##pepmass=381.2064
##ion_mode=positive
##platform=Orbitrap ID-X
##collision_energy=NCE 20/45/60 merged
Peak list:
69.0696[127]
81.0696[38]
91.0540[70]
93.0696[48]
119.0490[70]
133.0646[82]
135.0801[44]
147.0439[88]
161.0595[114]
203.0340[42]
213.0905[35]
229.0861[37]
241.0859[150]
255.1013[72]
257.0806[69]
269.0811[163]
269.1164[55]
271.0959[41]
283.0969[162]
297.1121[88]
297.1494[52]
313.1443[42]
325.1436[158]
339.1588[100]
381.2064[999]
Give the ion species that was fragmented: [M+H]+. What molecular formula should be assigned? C24H28O4. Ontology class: Phenylpropanoids and polyketides > Coumarins and derivatives > Pyranocoumarins. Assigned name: Clausarin. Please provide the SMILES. C=CC(C)(C)c1cc2c(O)c3c(c(C(C)(C)C=C)c2oc1=O)OC(C)(C)C=C3.
